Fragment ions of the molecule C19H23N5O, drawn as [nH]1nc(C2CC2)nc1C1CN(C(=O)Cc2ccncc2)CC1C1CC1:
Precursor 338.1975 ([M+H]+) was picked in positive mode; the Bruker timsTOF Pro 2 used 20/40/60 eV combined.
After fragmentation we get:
92.0501 : 4.9 "C6H6N+"
110.0720 : 3.6 "C5H8N3+"
110.0976 : 2.4 "C7H12N+"
120.0451 : 50.7 "C7H6NO+"
136.0876 : 2.5 "C7H10N3+"
148.0877 : 3.2 "C8H10N3+"
160.0878 : 2.8 "C9H10N3+"
188.1189 : 4.1 "C11H14N3+"
190.1349 : 17.1 "C11H16N3+"
219.1614 : 100.0 "C12H19N4+"
Ion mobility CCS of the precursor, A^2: 194.7
